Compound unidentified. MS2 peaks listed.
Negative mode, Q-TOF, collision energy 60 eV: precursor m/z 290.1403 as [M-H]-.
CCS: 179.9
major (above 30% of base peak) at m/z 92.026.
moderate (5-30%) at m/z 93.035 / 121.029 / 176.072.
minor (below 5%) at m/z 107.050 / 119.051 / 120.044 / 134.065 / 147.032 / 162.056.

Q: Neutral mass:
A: 291.1471
Q: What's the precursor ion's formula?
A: C16H20NO4-
Q: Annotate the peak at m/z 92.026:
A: C6H4O-
Q: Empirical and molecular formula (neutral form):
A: C16H21NO4
Q: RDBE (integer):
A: 7
Q: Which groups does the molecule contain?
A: carboxylic acid, amide, benzene ring
Q: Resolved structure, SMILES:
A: C1CCC(Oc2cccc(C(=O)NC(CC)C(=O)O)c2)C1
